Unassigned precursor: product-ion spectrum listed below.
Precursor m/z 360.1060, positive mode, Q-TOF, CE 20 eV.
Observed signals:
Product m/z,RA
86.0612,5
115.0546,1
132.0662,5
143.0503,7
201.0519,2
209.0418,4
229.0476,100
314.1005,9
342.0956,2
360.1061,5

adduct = [M+H]+
formula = C16H16F3NO5
smiles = C1OCCN(C(=O)C2CC2c2ccccc2OC(F)(F)F)C1C(=O)O
name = 4-{2-[2-(trifluoromethoxy)phenyl]cyclopropanecarbonyl}morpholine-3-carboxylic acid
